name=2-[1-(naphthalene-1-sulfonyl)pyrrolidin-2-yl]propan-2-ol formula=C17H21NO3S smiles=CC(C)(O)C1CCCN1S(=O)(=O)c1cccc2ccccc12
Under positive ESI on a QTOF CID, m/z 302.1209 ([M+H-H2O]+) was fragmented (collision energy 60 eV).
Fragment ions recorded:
    77.039; 10
    101.039; 4
    115.055; 4
    126.047; 9
    127.055; 100
Ion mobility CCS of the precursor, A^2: 164.8
